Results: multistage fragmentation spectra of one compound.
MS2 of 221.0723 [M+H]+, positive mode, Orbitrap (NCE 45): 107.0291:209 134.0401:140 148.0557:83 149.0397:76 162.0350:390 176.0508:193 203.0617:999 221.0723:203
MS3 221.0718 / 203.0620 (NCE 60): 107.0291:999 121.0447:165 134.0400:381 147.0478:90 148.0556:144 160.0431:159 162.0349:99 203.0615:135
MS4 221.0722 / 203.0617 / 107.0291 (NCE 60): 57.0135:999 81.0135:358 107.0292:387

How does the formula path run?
C11H10FN2O2+, minus H2O gives C11H8FN2O+, minus C4H4N2O gives C7H4F+
State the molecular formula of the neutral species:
C11H9FN2O2
Which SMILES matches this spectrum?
Cn1cncc1-c1cc(F)ccc1C(=O)O
